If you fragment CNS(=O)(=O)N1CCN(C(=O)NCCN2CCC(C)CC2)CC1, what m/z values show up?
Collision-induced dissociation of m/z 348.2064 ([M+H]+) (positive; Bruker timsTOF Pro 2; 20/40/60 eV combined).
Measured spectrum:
70.0651=0.03, 84.0808=0.02, 85.0765=0.02, 87.0553=0.09, 99.0556=0.09, 113.0714=0.09, 126.1282=0.08, 156.1136=1.00, 169.1341=0.57, 249.1021=0.25, 348.2072=0.97
Ion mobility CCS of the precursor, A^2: 173.4
